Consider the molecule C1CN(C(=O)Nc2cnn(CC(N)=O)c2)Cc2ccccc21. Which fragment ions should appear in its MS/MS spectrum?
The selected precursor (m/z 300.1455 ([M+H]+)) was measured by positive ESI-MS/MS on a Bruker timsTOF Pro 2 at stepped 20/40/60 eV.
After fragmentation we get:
tall | 122.0354 134.0971 142.0657 160.0764 167.0570 300.1461
medium | 91.0544 95.0243 105.0702 110.0352 115.0548 117.0702 140.0502 255.1244
short | 67.0291
CCS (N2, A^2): 178.8
